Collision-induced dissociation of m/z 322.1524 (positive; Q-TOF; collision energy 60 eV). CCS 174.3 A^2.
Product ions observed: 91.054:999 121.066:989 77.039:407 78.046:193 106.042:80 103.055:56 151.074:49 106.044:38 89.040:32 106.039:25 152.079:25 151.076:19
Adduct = [M+Na]+
Neutral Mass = 299.1634
Diagnostic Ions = 91.054 = benzyl/tropylium, 77.039 = phenyl
Formula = C17H21N3O2
Smiles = Cc1cc(NC(=O)N2CCCC2CCc2ccccc2)no1
